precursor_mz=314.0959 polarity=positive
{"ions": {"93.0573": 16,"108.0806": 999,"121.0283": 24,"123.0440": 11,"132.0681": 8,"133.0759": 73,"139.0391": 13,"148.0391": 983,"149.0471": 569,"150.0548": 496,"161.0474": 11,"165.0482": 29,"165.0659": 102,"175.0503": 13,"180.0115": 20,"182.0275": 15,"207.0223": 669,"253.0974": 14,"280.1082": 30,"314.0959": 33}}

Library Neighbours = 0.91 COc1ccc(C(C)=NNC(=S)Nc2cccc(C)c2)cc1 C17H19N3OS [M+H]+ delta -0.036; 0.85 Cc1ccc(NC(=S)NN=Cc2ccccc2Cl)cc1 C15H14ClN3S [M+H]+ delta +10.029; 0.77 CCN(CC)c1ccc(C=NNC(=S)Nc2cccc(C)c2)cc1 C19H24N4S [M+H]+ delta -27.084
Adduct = [M+H]+
Candidate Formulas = C16H15N3O2S (+0.4 ppm), C15H17ClFNO3 (+1.7 ppm), C8H19N5O4S2 (+2.5 ppm), C13H16FN3O3S (-3.2 ppm), C13H13F2N3O4 (+3.9 ppm); 26 CHNOPSFCl formulas within 5 ppm
Formula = C16H15N3O2S
Fragments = 207.0223 C9H7N2O2S+; 165.0659 C8H9N2O2+; 150.0548 C8H8NO2+; 149.0471 C8H7NO2+; 148.0391 C8H6NO2+; 108.0806 C7H10N+
Smiles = Cc1cccc(NC(=S)NN=Cc2ccc3c(c2)OCO3)c1
Instrument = Orbitrap ID-X
Collision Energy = NCE 30
